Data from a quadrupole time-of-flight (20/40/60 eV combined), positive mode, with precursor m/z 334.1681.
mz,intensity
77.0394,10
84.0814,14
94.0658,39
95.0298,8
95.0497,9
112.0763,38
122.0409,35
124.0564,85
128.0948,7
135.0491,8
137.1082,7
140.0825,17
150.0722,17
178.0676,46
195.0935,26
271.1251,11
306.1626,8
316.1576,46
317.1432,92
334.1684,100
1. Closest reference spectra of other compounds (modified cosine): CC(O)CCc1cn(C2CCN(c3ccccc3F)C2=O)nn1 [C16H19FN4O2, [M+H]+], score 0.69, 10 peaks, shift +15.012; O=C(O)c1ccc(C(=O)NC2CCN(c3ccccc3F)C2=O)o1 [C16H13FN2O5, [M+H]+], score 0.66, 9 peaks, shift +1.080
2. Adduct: [M+H]+
3. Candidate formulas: C16H20FN5O2 (+2.2 ppm), C19H19N5O (+5.6 ppm), C13H21F6N3 (-9.4 ppm), C14H19F4N5 (+9.5 ppm); 37 CHNOPSFCl formulas within 10 ppm
4. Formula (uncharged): C16H20FN5O2
5. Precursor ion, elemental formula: C16H21FN5O2+
6. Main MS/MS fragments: 317.1432 C16H18FN4O2+, 316.1576 C16H19FN5O+, 178.0676 C10H9FNO+, 124.0564 C7H7FN+, 122.0409 C7H5FN+
7. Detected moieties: lactam; alcohol; primary amine; benzene ring; aryl fluoride
8. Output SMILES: NCC(O)CCc1cn(C2CCN(c3ccccc3F)C2=O)nn1
